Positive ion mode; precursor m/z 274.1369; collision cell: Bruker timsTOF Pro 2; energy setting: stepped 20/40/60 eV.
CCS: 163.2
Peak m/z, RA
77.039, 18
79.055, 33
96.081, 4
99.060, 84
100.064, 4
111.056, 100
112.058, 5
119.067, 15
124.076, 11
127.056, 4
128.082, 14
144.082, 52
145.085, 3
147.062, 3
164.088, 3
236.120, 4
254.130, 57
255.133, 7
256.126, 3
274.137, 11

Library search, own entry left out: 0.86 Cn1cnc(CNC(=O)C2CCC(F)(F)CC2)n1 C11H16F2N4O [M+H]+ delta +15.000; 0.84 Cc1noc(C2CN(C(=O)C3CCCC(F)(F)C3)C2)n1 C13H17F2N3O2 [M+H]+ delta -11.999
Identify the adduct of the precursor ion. [M+H]+
What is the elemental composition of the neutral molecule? C12H17F2N3O2
Which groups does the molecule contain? amide
2D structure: o1nc(C)nc1CCNC(=O)C1CCC(F)(F)CC1
